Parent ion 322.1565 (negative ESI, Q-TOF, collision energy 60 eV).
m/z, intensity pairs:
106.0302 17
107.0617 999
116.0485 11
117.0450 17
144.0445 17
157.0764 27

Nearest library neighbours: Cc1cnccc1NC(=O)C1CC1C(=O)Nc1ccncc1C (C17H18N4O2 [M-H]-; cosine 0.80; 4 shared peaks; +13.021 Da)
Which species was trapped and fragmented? [M-H]-
Formula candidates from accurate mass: C11H23ClFN7O (+0.3 ppm), C19H21N3O2 (+1.2 ppm), C11H22F5N3O2 (+1.7 ppm), C16H25N3O2S (-9.2 ppm), C15H17N9 (+9.5 ppm); 28 CHNOPSFCl formulas within 10 ppm
Suggest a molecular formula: C19H21N3O2
Determine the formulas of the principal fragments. 107.0617 C6H7N2-
Output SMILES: Cc1ccc(CN2CC(C(=O)Nc3ncccc3C)CC2=O)cc1
